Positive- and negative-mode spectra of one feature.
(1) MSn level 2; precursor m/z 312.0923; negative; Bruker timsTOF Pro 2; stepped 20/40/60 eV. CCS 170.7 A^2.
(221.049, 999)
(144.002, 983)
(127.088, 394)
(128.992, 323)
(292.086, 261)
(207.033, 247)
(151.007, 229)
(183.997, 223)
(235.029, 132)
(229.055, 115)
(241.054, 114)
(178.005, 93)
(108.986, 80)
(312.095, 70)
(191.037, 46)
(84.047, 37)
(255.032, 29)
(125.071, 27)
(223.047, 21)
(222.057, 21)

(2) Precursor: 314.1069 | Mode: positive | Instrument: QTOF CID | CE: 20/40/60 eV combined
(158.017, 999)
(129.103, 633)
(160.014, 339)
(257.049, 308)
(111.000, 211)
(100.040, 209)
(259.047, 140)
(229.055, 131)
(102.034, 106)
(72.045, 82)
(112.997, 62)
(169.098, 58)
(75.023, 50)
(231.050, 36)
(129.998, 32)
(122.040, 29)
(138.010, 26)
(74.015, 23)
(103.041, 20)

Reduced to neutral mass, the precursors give 313.0996 from 312.0923 as [M-H]-, 313.0996 from 314.1069 as [M+H]+.
formula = C14H17ClFN3O2
fragments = from the [M+H]+ precursor, 257.049 C11H11ClFN2O2+; 229.055 C10H11ClFN2O+; 158.017 C7H6ClFN+; 129.103 C6H13N2O+; 100.040 C4H6NO2+
smiles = CN(CC(=O)NC1CC1)C(=O)CNc1ccc(Cl)cc1F
